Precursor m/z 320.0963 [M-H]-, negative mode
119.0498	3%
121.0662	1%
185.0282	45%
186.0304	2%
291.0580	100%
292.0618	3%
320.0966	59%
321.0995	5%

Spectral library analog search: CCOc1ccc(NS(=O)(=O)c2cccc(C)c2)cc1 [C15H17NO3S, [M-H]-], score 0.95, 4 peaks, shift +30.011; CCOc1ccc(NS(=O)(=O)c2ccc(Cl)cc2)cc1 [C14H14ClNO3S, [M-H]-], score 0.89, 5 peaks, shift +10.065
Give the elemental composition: C16H19NO4S
Proposed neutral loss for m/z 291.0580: C2H5
Molecular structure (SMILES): CCOc1ccc(NS(=O)(=O)c2cc(C)ccc2OC)cc1
Which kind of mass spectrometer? Bruker timsTOF Pro 2
Energy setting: stepped 20/40/60 eV
CCS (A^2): 177.0
